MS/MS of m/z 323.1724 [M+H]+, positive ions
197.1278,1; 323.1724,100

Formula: C16H18N8
Instrument: Orbitrap ID-X
Collision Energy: 20% (normalized)
